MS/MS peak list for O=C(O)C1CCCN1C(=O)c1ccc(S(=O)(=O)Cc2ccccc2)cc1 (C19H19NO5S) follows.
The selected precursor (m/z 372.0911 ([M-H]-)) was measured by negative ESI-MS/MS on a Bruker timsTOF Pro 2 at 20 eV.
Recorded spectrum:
m/z 372.092 intensiteit 100; m/z 231.049 intensiteit 99; m/z 300.107 intensiteit 43; m/z 272.076 intensiteit 26; m/z 328.101 intensiteit 15
